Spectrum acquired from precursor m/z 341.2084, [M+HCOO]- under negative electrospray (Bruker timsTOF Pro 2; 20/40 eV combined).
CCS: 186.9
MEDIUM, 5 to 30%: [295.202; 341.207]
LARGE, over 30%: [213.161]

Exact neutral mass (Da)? 296.2100. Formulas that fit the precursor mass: C16H28N2O3 (+0.7 ppm), C9H28N8OS (-1.6 ppm), C16H28F4 (-8.5 ppm); 12 CHNOPSFCl formulas within 10 ppm. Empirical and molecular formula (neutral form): C16H28N2O3. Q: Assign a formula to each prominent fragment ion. 295.202 C16H27N2O3-, 213.161 C11H21N2O2-. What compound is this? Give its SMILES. C1CC(NC(=O)NC(CO)CC#C)CC(C(CC)CC)O1.
